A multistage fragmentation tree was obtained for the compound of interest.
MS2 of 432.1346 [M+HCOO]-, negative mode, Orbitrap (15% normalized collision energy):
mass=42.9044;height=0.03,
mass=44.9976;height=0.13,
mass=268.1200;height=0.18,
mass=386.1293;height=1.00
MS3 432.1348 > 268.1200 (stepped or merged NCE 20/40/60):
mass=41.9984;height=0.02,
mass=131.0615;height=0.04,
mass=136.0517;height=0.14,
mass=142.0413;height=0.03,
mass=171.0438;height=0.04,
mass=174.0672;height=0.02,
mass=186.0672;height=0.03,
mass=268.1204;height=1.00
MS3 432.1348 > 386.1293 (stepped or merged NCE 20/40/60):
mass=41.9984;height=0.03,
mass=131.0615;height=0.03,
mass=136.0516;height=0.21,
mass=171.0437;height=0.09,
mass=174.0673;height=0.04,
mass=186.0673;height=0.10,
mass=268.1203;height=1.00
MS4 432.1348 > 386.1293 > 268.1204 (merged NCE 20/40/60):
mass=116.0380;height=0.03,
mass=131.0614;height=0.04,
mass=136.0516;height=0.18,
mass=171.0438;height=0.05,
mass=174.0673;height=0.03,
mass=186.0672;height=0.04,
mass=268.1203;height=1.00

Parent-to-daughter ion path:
C19H22N5O5S- -(C5H8O4S)-> C14H14N5O-
C19H22N5O5S- -(CH2O2)-> C18H20N5O3S- -(C4H6O2S)-> C14H14N5O-
FORMULA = C18H21N5O3S
SMILES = Cc1nn(C2CCS(=O)(=O)C2)c(C)c1NC(=O)c1ccc2c(c1)ncn2C
